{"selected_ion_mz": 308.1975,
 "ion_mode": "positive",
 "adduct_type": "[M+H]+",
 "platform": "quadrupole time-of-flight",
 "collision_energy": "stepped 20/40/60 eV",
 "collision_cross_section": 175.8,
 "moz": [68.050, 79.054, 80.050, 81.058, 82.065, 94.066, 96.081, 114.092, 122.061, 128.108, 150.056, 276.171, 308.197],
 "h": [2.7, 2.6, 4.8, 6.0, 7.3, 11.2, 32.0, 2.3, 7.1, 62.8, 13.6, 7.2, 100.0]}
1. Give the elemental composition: C16H25N3O3
2. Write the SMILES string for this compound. COc1cc(C(=O)N(C)CC2CC(OC)CN2C)cc(C)n1
